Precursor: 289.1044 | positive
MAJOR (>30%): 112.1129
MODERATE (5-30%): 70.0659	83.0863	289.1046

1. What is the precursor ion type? [M+H]+
2. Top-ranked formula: C12H20N2O2S2
3. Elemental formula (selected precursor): C12H21N2O2S2+
4. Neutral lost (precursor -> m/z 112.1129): C5H7NO2S2
5. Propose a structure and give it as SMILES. C1CNCC(C)(C)C1NS(=O)(=O)c1cc(C)cs1
6. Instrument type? Bruker timsTOF Pro 2
7. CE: 20/40/60 eV combined
8. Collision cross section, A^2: 166.8
